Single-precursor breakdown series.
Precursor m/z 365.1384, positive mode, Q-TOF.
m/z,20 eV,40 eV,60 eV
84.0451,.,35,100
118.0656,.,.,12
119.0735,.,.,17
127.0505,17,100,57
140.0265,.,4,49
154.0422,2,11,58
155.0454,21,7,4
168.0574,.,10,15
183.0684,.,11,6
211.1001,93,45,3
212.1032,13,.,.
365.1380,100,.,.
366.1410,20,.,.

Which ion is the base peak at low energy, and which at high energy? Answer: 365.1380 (C17H22ClN4O3+) and 84.0451 (C4H6NO+), respectively.
ADDUCT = [M+H]+
FORMULA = C17H21ClN4O3
SMILES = c1(N2CCCN(C(=O)CN3CCC(=O)NC3=O)CC2)ccccc1Cl
NAME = 1-{2-[4-(2-chlorophenyl)-1,4-diazepan-1-yl]-2-oxoethyl}-1,3-diazinane-2,4-dione
